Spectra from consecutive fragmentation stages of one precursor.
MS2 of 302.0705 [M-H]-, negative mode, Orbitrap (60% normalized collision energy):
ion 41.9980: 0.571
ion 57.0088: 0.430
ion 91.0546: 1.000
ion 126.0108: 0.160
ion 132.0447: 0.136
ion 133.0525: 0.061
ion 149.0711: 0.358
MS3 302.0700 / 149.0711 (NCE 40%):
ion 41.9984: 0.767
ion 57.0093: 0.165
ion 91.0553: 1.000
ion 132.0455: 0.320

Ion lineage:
C15H13ClN3O2-, minus C7H4ClNO gives C8H9N2O-
1. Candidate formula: C15H14ClN3O2
2. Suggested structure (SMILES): O=C(Cc1ccccc1)NNC(=O)Nc1cccc(Cl)c1
